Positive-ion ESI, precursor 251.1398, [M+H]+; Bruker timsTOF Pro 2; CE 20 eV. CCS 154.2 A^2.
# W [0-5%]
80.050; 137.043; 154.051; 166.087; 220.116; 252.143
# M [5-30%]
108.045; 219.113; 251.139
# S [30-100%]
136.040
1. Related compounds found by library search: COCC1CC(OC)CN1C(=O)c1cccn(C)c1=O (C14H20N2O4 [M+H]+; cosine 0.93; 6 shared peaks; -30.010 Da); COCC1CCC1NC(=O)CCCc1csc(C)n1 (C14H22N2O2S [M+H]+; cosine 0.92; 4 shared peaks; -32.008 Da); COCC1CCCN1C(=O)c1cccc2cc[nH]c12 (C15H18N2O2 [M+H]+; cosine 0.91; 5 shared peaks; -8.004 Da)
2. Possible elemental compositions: C10H19FN2O4 (-1.4 ppm), C13H18N2O3 (+3.1 ppm), C13H18F4 (-7.8 ppm); 9 CHNOPSFCl formulas within 10 ppm
3. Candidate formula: C13H18N2O3
4. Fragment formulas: 219.113 C12H15N2O2+, 136.040 C7H6NO2+, 108.045 C6H6NO+, 80.050 C5H6N+
5. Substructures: amide, methoxy
6. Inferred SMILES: COCCN(C(=O)c1ncoc1C1CC1)C1CC1
